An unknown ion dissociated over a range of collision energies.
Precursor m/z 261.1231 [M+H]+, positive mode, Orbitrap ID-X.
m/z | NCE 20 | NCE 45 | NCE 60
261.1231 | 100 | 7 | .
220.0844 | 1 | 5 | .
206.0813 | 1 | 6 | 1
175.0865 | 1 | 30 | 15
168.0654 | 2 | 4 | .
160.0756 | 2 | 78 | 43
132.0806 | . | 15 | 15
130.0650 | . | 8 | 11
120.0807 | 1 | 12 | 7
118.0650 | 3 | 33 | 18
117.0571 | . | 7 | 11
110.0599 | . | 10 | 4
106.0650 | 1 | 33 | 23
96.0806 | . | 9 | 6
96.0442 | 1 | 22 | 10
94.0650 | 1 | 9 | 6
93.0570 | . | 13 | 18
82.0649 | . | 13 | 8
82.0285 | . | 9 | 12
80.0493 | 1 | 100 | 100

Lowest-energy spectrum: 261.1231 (C14H17N2O3+) on top. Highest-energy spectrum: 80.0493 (C5H6N+) on top.
{"formula": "C14H16N2O3", "smiles": "O=C(O)C1CCC(=O)N(C2CC2)C1c1ccncc1", "name": "rac-(2R,3R)-1-cyclopropyl-6-oxo-2-(pyridin-4-yl)piperidine-3-carboxylic acid"}
